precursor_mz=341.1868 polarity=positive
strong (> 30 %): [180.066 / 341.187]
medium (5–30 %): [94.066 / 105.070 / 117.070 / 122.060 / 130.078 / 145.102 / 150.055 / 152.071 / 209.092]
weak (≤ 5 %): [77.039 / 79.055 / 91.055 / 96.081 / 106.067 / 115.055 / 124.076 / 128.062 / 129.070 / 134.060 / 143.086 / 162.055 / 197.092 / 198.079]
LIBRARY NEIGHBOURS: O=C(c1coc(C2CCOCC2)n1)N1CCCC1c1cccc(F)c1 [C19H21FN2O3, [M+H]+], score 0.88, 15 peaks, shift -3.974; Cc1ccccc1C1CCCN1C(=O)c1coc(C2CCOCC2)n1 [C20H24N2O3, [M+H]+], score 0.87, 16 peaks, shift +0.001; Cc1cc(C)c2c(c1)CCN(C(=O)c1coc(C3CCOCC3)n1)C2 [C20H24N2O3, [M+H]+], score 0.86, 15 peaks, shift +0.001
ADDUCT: [M+H]+
FORMULA: C20H24N2O3
SMILES: Cc1ccccc1C1CCN(C(=O)c2coc(C3CCOCC3)n2)C1
INSTRUMENT: Bruker timsTOF Pro 2
COLLISION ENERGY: stepped 20/40/60 eV
CCS: 190.1
